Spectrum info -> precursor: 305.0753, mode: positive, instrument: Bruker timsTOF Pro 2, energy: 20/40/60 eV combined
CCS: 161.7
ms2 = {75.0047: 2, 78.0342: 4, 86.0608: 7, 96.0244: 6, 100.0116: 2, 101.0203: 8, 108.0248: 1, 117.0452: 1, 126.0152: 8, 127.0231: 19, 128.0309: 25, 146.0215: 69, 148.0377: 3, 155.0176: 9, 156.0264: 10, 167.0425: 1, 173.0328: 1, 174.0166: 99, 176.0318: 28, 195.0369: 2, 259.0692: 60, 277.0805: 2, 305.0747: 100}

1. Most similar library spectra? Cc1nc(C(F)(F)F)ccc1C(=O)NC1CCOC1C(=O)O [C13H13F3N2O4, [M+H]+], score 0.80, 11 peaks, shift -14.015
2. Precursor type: [M+H]+
3. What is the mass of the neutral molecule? 304.0671
4. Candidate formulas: C15H13FN2O2S (-0.5 ppm), C7H15ClF2N6OS (-1.4 ppm), C9H13ClN6O4 (-2.2 ppm), C12H11F3N2O4 (+3.1 ppm), C11H22Cl2O3S (+4.4 ppm); 66 CHNOPSFCl formulas within 10 ppm
5. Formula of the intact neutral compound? C12H11F3N2O4
6. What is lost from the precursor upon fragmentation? CH2O2 (formic acid (or H2O + CO)) to 259.0692
7. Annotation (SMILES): O=C(O)C1CN(C(=O)c2ccc(C(F)(F)F)nc2)CCO1
